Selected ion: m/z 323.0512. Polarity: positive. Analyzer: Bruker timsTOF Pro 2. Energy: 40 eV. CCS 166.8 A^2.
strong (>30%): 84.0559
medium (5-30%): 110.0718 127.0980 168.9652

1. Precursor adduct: [M+H]+
2. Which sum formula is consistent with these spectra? C13H15BrN4O
3. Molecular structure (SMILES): CC(NC(=O)Cc1cccc(Br)c1)c1nncn1C
